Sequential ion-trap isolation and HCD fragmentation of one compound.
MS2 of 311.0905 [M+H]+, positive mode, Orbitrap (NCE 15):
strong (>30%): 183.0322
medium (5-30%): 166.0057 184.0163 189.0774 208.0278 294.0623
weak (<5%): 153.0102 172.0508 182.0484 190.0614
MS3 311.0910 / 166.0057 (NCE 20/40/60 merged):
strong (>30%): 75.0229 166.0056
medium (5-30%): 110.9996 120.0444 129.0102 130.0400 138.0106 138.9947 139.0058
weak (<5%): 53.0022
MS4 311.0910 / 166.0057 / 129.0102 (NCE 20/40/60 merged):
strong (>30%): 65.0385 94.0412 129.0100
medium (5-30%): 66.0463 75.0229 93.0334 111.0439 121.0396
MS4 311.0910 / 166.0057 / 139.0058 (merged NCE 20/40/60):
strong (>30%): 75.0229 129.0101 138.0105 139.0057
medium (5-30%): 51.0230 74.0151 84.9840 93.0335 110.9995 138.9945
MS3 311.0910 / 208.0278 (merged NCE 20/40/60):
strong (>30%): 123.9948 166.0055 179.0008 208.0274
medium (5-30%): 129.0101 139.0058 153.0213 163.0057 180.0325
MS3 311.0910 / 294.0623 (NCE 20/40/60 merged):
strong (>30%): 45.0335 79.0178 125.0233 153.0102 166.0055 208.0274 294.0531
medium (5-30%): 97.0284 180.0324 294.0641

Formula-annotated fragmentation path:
C13H16ClN4O3+, minus C5H11N3O2 gives C8H5ClNO+
C13H16ClN4O3+, minus C4H9NO2 gives C9H7ClN3O+
C13H16ClN4O3+, minus H3N gives C13H13ClN3O3+
Question: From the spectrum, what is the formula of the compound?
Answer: C13H15ClN4O3
Question: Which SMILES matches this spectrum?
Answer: COCCc1nc(CNc2ccc(Cl)cc2C(N)=O)no1
